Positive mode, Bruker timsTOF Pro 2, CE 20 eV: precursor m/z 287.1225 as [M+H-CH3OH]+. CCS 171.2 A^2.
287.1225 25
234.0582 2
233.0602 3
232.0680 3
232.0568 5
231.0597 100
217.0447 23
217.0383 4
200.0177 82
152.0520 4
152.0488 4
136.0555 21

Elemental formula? C14H23FN2O3S. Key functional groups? methoxy, aniline nitrogen, sulfonamide, benzene ring, aryl fluoride. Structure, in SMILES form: CNS(=O)(=O)c1ccc(NCC(OC)C(C)(C)C)c(F)c1.
